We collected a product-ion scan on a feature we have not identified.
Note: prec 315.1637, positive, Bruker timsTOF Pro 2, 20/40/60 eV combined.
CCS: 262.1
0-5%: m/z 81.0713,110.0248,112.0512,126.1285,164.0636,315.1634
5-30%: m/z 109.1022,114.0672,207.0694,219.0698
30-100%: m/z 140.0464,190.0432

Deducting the [M+H]+ adduct from the precursor gives 315.1637 - 1.0073 = 314.1564 Da.
32 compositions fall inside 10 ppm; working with C14H20F2N4O2 (+3.2 ppm; RDBE 6).
Going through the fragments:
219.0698 C7H9F2N4O2+, loss of C7H12
207.0694 C6H9F2N4O2+, loss of C8H12
190.0432 C6H6F2N3O2+, loss of C8H15N
140.0464 C5H6N3O2+, loss of C9H15F2N
114.0672 C4H8N3O+, loss of C10H13F2NO
109.1022 C8H13+, loss of C6H8F2N4O2
Structure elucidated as Cn1nc(NC(=O)NCC2(C3CC3)CCC2)cc1OC(F)F; its formula is C14H20F2N4O2.
